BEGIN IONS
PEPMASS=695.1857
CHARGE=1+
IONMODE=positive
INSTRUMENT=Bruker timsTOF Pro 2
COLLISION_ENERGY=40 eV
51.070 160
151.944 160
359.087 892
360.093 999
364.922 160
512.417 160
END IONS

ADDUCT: [2M+Na]+
FORMULA: C15H17ClN4O3
PRECURSOR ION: C30H34Cl2N8NaO6+
